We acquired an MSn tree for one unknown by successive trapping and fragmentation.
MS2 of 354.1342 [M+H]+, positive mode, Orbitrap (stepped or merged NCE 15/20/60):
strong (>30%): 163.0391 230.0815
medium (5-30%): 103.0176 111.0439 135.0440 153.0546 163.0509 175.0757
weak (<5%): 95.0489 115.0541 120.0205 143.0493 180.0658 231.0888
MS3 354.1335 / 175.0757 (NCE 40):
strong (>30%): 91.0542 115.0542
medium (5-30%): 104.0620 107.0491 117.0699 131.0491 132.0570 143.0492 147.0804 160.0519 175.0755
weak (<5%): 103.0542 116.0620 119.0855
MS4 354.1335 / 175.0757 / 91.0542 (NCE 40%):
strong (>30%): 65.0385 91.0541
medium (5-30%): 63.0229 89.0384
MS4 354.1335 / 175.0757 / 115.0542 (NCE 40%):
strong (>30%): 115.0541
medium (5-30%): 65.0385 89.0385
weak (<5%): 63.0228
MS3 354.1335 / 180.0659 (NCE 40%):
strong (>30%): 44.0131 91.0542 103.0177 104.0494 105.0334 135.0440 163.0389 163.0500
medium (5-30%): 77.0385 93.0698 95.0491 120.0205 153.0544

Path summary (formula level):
C20H20NO5+, minus C9H9NO3 gives C11H11O2+, minus C4H4O2 gives C7H7+
C20H20NO5+, minus C9H9NO3 gives C11H11O2+, minus C2H4O2 gives C9H7+
C20H20NO5+, minus C11H10O2 gives C9H10NO3+
FORMULA: C20H19NO5
SMILES: COC(=O)c1ccc(C(=O)NCC#CCOc2ccccc2OC)cc1
